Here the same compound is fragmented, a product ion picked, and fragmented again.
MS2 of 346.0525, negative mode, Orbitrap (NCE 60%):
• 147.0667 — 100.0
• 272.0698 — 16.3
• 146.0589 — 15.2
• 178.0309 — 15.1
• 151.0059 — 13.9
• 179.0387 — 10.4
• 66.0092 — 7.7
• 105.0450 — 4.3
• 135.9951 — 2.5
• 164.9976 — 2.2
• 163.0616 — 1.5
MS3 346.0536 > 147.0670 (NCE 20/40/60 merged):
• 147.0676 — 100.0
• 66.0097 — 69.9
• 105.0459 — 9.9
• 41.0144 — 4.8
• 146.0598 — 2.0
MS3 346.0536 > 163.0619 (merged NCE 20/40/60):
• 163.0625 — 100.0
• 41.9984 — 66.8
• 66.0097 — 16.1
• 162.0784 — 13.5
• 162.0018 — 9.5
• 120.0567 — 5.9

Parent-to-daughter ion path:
C15H13ClN5OS- -(C8H6ClNOS)-> C7H7N4-
Ionized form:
[M-H]-
Q: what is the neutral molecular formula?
C15H14ClN5OS
Elucidated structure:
Cc1cc(C)n2nc(SCC(=O)Nc3ccc(Cl)cc3)nc2n1
